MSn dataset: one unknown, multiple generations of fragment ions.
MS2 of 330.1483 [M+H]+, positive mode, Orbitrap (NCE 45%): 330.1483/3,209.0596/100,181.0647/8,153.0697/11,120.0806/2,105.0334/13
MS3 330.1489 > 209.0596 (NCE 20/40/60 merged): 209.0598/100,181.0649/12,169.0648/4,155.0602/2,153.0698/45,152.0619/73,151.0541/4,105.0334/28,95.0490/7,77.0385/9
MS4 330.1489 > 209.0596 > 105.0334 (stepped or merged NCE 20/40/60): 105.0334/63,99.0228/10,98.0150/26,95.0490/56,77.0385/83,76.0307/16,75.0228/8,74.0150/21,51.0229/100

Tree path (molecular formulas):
C22H20NO2+ -(C8H11N)-> C14H9O2+ -(C7H4O)-> C7H5O+
formula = C22H19NO2
smiles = c1cc(C(=O)Nc2ccccc2CC)ccc1C(=O)c1ccccc1
